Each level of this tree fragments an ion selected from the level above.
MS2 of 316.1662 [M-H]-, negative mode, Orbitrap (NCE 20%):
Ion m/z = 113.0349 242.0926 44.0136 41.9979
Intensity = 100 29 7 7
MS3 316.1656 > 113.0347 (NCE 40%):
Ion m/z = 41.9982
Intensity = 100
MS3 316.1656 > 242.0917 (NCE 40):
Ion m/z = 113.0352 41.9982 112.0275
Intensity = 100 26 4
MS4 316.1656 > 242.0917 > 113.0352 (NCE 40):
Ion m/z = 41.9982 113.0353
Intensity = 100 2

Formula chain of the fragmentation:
C17H22N3O3- -(C13H17NO)-> C4H5N2O2-
C17H22N3O3- -(C4H10O)-> C13H12N3O2- -(C9H7N)-> C4H5N2O2-
FORMULA: C17H23N3O3
SMILES: CNC(=O)C(Cc1c[nH]c2ccccc12)NC(=O)OC(C)(C)C
